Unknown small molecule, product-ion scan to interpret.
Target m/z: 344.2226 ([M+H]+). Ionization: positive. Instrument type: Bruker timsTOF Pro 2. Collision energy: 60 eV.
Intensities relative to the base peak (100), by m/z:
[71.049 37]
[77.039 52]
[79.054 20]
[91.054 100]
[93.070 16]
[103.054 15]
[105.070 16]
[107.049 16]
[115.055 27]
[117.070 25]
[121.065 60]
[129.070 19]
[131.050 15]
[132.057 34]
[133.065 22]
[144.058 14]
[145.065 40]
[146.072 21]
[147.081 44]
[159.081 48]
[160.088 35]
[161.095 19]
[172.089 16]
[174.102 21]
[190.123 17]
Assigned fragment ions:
159.081 C11H11O+, 147.081 C10H11O+, 121.065 C8H9O+, 91.054 C7H7+, 77.039 C6H5+
Which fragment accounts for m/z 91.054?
C7H7+
For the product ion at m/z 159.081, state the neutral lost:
C10H19NO2
Notable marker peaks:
91.054 = benzyl/tropylium, 77.039 = phenyl
Molecular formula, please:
C21H29NO3
How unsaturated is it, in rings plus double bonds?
8
Compound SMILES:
COc1cccc(C2CCN(C(=O)C3CC3C3CCCO3)C2(C)C)c1
